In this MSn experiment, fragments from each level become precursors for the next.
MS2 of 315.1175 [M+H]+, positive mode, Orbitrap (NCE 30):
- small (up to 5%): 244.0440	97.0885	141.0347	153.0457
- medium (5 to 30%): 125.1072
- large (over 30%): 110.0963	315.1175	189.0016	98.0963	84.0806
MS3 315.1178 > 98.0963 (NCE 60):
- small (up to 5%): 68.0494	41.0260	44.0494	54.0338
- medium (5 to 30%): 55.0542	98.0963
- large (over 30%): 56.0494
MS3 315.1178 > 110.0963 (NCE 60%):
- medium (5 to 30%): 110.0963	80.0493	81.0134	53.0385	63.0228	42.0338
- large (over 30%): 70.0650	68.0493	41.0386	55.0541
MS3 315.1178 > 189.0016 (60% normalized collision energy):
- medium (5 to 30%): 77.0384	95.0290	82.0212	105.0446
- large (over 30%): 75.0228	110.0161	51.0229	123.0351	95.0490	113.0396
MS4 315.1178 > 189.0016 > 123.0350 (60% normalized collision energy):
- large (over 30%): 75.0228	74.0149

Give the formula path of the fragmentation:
C14H20FN2O3S+ -(C8H8FNO3S)-> C6H12N+
C14H20FN2O3S+ -(C7H8FNO3S)-> C7H12N+
C14H20FN2O3S+ -(C7H14N2)-> C7H6FO3S+
formula	C14H19FN2O3S
smiles	COc1ccc(S(=O)(=O)N2CC(N3CCCC3)C2)cc1F
